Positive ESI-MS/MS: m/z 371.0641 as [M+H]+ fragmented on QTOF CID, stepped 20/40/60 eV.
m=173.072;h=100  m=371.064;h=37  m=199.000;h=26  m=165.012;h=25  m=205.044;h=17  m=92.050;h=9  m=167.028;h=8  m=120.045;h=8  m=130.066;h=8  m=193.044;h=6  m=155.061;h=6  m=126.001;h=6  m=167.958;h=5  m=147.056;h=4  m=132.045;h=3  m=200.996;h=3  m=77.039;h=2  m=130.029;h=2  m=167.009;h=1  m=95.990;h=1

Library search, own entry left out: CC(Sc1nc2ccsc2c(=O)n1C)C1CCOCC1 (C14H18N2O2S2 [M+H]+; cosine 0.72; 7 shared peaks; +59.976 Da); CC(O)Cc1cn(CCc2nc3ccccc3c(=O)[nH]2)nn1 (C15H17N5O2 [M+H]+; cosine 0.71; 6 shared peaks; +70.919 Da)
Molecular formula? C17H14N4O2S2
Which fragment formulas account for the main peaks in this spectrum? 199.000 C7H7N2OS2+; 173.072 C10H9N2O+; 165.012 C7H5N2OS+
Single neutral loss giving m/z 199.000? C10H8N2O
Assigned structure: CC(Sc1nc2ccsc2c(=O)n1C)c1nc2ccccc2c(=O)[nH]1
